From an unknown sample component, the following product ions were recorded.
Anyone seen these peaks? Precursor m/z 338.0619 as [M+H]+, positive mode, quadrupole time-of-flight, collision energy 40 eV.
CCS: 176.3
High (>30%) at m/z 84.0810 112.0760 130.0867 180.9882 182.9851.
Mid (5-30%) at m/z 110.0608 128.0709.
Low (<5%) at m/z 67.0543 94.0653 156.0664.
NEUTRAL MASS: 337.0539
PRECURSOR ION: C16H17ClNO3S+
FRAGMENTS: 180.9882 C9H6ClS+; 156.0664 C7H10NO3+; 130.0867 C6H12NO2+; 128.0709 C6H10NO2+; 112.0760 C6H10NO+; 110.0608 C6H8NO+; 84.0810 C5H10N+; 67.0543 C5H7+
DIAGNOSTIC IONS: 84.0810 = tetrahydropyridinium (piperidine type)
FORMULA: C16H16ClNO3S
RDBE: 9
GROUPS: carboxylic acid, amide, benzene ring, piperidine, thiophene, aryl chloride
SMILES: O=C(O)C1CCN(C(=O)Cc2csc3ccc(Cl)cc23)CC1
